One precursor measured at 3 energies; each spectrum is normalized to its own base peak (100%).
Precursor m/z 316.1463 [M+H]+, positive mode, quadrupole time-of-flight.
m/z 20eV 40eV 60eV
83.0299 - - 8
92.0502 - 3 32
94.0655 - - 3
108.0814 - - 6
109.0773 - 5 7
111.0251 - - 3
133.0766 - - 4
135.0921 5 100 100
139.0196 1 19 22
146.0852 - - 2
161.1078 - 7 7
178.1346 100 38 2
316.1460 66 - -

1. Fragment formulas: 139.0196 C7H4FO2+; 135.0921 C8H11N2+
2. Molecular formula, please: C17H18FN3O2
3. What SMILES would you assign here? Cc1ccnc(N2CCN(C(=O)c3c(O)cccc3F)CC2)c1
